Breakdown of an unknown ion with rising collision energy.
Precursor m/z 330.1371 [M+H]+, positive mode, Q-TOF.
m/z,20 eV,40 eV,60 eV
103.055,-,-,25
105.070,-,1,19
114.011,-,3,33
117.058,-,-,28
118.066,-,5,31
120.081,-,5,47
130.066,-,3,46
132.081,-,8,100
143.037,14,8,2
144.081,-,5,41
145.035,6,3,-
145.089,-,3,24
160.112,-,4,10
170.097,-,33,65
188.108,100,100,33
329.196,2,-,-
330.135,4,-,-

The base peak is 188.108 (C12H14NO+) when the collision energy is low and 132.081 (C9H10N+) when it is high.
Question: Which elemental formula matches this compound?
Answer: C18H20ClN3O
Question: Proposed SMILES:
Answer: CC(NCc1ccncc1Cl)c1cccc(N2CCCC2=O)c1
Question: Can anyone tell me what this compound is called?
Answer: 1-[3-(1-{[(3-chloropyridin-4-yl)methyl]amino}ethyl)phenyl]pyrrolidin-2-one
